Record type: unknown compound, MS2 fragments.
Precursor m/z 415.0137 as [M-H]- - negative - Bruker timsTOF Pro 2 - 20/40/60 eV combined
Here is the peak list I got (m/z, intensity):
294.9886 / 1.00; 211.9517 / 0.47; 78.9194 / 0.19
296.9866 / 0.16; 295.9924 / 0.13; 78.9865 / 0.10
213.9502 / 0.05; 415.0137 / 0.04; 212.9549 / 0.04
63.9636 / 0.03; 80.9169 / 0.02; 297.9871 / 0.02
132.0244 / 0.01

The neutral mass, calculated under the [M-H]- assumption, is 415.0137 + 1.0073 = 416.0210 Da.
Allowing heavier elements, C16H18BrFN2O3S fits at +1.0 ppm (RDBE 8).
How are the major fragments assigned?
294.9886 C12H9BrFN2O-, loss of C4H8O2S
211.9517 C8H4BrFN-, loss of C8H13NO3S
78.9865 CH3O2S-, loss of C15H14BrFN2O
78.9194 Br-, loss of C16H17FN2O3S; bromide
Annotation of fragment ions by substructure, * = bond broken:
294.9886 *N(C(=O)c1cc2c(F)cc(Br)cc2[nH]1)C1CC1
211.9517 *c1cc2c(F)cc(Br)cc2[nH]1
78.9865 *S(C)(=O)=O
Compound: CC(CS(C)(=O)=O)N(C(=O)c1cc2c(F)cc(Br)cc2[nH]1)C1CC1; Formula: C16H18BrFN2O3S
